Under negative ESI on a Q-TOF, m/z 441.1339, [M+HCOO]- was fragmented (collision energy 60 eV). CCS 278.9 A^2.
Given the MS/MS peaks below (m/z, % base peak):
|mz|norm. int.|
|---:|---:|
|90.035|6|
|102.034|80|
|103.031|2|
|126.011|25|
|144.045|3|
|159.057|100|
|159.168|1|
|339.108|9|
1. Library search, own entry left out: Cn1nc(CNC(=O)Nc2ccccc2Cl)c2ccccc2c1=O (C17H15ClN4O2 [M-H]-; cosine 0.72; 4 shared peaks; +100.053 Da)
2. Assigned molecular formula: C21H21ClN4O2
3. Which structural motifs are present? amide, aniline nitrogen, benzene ring, piperidine, aryl chloride
4. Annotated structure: Cc1nnc(-c2cccc(C(=O)NC3CCCN(c4ccccc4Cl)C3)c2)o1
